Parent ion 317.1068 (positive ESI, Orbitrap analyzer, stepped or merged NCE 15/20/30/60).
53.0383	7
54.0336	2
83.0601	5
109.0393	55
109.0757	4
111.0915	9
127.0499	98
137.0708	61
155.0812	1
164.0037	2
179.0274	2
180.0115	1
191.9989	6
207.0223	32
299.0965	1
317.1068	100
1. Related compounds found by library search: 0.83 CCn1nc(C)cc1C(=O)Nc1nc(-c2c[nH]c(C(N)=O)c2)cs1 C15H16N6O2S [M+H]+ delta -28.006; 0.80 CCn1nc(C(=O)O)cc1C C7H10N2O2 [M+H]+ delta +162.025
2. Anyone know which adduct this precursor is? [M+H]+
3. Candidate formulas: C15H16N4O2S (+0.4 ppm), C12H20ClF3N2S (+2.3 ppm), C10H20O11 (-3.3 ppm), C12H23ClFO4P (-3.6 ppm), C8H19ClFN6O2P (+4.9 ppm); 29 CHNOPSFCl formulas within 5 ppm
4. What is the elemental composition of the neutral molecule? C15H16N4O2S
5. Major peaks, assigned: 207.0223 C9H7N2O2S+; 137.0708 C7H9N2O+; 109.0393 C5H5N2O+
6. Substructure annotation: amide, methoxy, benzene ring, pyrazole, thiazole
7. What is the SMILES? c1c(OC)ccc2nc(NC(=O)c3cc(C)nn3CC)sc12
8. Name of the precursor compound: 1-ethyl-N-(6-methoxy-1,3-benzothiazol-2-yl)-3-methyl-1H-pyrazole-5-carboxamide
